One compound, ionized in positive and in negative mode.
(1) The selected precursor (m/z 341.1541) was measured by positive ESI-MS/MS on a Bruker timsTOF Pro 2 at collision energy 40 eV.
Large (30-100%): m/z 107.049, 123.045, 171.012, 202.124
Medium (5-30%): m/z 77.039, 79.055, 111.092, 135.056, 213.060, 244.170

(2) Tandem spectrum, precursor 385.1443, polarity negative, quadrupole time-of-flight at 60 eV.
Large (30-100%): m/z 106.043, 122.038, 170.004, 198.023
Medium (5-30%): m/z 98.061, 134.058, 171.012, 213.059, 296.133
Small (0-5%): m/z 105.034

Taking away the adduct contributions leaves 340.1468 from 341.1541 as [M+H]+; 340.1461 from 385.1443 as [M+HCOO]-.
Formula: C16H24N2O4S
Major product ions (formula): from the [M+H]+ precursor, 171.012 C7H7O3S+; 111.092 C6H11N2+; 107.049 C7H7O+; 79.055 C6H7+; 77.039 C6H5+
Record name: (3S,4S)-4-methyl-1-[3-methyl-4-(propan-2-yloxy)benzenesulfonyl]pyrrolidine-3-carboxamide
Structure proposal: Cc1cc(S(=O)(=O)N2CC(C)C(C(N)=O)C2)ccc1OC(C)C
